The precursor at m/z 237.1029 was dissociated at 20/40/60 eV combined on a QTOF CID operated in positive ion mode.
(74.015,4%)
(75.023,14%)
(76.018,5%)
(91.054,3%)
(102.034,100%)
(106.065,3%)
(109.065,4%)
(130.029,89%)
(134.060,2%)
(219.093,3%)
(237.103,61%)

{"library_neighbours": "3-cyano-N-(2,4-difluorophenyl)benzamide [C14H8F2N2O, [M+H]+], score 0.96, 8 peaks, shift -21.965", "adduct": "[M+H]+", "formula": "C15H12N2O", "fragments": "130.029 C8H4NO+; 102.034 C7H4N+; 75.023 C6H3+", "smiles": "Cc1ccc(NC(=O)c2cccc(C#N)c2)cc1"}
